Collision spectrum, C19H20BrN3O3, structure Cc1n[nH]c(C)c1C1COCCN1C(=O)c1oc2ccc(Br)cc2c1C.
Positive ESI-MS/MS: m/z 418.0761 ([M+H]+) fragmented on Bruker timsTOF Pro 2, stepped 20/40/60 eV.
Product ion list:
x=236.955; y=1000
x=418.076; y=440
x=279.997; y=138
x=322.008; y=114
x=180.965; y=102
x=102.047; y=99
x=139.087; y=38
x=208.960; y=22
CCS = 198.9
